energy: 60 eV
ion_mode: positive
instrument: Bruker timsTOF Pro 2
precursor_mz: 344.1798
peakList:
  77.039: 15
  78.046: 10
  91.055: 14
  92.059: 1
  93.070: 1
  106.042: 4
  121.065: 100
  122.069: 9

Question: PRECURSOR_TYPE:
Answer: [M+H]+
Question: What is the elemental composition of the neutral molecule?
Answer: C19H25N3OS
Question: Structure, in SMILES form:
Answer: N(Cc1ccc(OC)cc1)(Cc1nccs1)C1CC12CCNCC2
